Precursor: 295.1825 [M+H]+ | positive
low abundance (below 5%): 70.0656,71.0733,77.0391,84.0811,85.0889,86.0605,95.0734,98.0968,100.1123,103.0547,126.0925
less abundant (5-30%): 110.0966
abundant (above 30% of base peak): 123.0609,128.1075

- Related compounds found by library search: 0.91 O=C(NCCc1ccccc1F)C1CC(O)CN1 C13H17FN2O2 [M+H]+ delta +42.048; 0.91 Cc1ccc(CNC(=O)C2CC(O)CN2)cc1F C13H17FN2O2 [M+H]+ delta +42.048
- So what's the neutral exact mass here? 294.1744
- Formula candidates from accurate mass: C17H27O2P (+1.2 ppm), C16H23FN2O2 (+2.9 ppm), C16H26N2OS (-4.6 ppm), C9H20F2N8O (+8.2 ppm), C11H26N4O3S (+9.0 ppm); 14 CHNOPSFCl formulas within 10 ppm
- State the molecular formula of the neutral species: C16H23FN2O2
- Substructure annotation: amide, tertiary amine, benzene ring, morpholine, aryl fluoride
- Any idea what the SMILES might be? Cc1cc(CNC(=O)CN2CC(C)OC(C)C2)ccc1F
- Instrument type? Bruker timsTOF Pro 2
- Which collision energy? 40 eV
- Collision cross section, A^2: 177.0
